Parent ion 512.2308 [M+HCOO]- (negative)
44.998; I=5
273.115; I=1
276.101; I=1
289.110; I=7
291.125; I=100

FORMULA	C28H29N5O2
FRAGMENTS	291.125 C17H15N4O-; 289.110 C17H13N4O-
SMILES	C(CNC(=O)CCc1c(OC)nc2c(c(C)nn2-c2ccccc2)c1C)c1c[nH]c2ccccc12
NAME	N-[2-(1H-INDOL-3-YL)ETHYL]-3-{6-METHOXY-3,4-DIMETHYL-1-PHENYL-1H-PYRAZOLO[3,4-B]PYRIDIN-5-YL}PROPANAMIDE
INSTRUMENT	Orbitrap ID-X
COLLISION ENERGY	NCE 60
